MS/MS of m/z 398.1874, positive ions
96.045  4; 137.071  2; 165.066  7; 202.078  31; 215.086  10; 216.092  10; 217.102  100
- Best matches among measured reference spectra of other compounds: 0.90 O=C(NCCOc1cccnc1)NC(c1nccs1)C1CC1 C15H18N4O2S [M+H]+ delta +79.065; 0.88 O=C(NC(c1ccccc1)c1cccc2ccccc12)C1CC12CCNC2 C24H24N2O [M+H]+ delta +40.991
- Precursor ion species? [M+H]+
- Which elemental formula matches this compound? C25H23N3O2
- Major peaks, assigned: 217.102 C17H13+, 216.092 C17H12+, 215.086 C17H11+, 165.066 C8H9N2O2+
- SMILES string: Cc1nc(C)c(CC(=O)NC(c2ccccc2)c2cccc3ccccc23)c(=O)[nH]1
- Instrument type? Bruker timsTOF Pro 2
- Collision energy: stepped 20/40/60 eV
- CCS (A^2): 199.9
